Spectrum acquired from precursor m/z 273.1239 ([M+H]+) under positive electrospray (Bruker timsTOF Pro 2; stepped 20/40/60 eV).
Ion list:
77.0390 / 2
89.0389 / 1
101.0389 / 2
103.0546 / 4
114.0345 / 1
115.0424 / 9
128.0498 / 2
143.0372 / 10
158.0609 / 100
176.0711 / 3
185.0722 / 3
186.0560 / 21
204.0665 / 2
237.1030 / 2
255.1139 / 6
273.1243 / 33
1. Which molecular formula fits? C15H16N2O3
2. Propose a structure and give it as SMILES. COc1ccc2nc(C(=O)NC3CC(O)C3)ccc2c1
